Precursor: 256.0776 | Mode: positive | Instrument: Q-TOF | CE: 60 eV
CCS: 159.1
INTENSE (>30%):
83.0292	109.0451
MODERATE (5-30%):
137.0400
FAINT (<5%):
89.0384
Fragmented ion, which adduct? [M+H-NH3]+
Candidate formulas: C16H17O2P (+0.9 ppm), C12H14F2N2O3 (-1.4 ppm), C15H13FN2O2 (+2.8 ppm), C14H18ClFO2 (-3.9 ppm), C9H15F3N2O4 (-5.6 ppm); 29 CHNOPSFCl formulas within 10 ppm
Elemental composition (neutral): C15H13FN2O2
Assign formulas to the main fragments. 137.0400 C8H6FO+, 109.0451 C7H6F+, 89.0384 C7H5+
Neutral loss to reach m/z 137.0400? C7H5NO
Anything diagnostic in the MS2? 109.0451 = fluorobenzyl
What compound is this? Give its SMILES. Cc1c(F)cccc1C(=O)Nc1cccc(C(N)=O)c1
